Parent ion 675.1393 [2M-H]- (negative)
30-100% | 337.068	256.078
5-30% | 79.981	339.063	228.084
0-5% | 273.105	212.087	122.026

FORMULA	C15H15FN2O4S
PRECURSOR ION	C30H29F2N4O8S2-
FRAGMENTS	256.078 C15H11FNO2-; 79.981 H2NO2S-
GROUPS	amide; sulfonamide; benzene ring; furan; aryl fluoride
SMILES	Cc1oc(S(N)(=O)=O)cc1C(=O)Nc1ccc(C2CC2)c(F)c1
NAME	N-(4-cyclopropyl-3-fluorophenyl)-2-methyl-5-sulfamoylfuran-3-carboxamide
INSTRUMENT	Bruker timsTOF Pro 2
COLLISION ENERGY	40 eV
CCS	251.1
